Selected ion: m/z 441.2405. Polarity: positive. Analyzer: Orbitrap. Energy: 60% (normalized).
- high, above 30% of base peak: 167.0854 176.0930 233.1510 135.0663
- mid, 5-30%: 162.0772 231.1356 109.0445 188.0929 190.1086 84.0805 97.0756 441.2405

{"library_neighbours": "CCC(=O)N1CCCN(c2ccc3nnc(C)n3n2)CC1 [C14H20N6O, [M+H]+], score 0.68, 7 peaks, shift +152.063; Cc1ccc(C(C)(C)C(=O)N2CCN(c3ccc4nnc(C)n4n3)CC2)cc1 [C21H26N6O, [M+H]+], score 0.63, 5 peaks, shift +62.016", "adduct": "[M+H]+", "formula": "C26H28N6O", "precursor_ion": "C26H29N6O+", "smiles": "Cc1nnc2ccc(N3CCCN(C(=O)CC(c4ccccc4)c4ccccc4)CC3)nn12"}
